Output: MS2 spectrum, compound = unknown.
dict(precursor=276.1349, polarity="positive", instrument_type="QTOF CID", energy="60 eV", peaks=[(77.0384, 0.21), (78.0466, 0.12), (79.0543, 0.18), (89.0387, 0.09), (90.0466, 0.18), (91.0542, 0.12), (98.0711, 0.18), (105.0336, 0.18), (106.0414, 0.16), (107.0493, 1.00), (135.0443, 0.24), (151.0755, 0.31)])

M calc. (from [M+H]+): 276.1349 - 1.0073 = 275.1276 Da
10 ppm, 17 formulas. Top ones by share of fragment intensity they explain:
C14H17N3O3 +2.3 ppm, 100%
C9H18ClN7O +5.4 ppm, 91%
C8H18N7O2P +6.0 ppm, 100%
Coverage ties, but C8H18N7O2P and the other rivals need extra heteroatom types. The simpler C14H17N3O3 is right (+2.3 ppm; RDBE 8).
Diagnostic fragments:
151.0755 C9H11O2+, loss of C5H7N3O
135.0443 C8H7O2+, loss of C6H11N3O
107.0493 C7H7O+, loss of C7H11N3O2; hydroxybenzyl
106.0414 C5H4N3+, loss of C9H14O3
105.0336 C7H5O+, loss of C7H13N3O2
98.0711 C4H8N3+, loss of C10H10O3
90.0466 C7H6+, loss of C7H12N3O3
79.0543 C6H7+, loss of C8H11N3O3
77.0384 C6H5+, loss of C8H13N3O3; phenyl
Substructures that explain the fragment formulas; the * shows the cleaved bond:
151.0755 *Cc1ccc(OC)c(OC)c1
135.0443 *c1ccc(OC)c(OC)c1
98.0711 *Nc1ccn(C)n1
The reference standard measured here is 2-(3,4-dimethoxyphenyl)-N-(1-methyl-1H-pyrazol-3-yl)acetamide, C14H17N3O3, COc1cc(CC(=O)Nc2ccn(C)n2)ccc1OC.
